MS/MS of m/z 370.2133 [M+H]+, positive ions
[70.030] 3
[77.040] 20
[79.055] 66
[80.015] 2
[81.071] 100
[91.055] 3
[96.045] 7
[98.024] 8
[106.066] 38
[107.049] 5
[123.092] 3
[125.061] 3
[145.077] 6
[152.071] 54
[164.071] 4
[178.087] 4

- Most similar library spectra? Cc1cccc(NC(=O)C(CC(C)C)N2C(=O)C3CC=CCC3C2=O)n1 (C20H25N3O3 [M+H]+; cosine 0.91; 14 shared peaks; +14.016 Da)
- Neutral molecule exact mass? 369.2052
- Formula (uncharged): C21H27N3O3
- Annotate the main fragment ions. 152.071 C8H10NO2+, 81.071 C6H9+, 79.055 C6H7+
- Identify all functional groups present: amide; imide; pyridine
- Elucidated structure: Cc1cccnc1CNC(=O)C(CC(C)C)N1C(=O)C2CC=CCC2C1=O
- Which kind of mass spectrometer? Bruker timsTOF Pro 2
- Which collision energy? 60 eV
- Collision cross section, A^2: 188.3
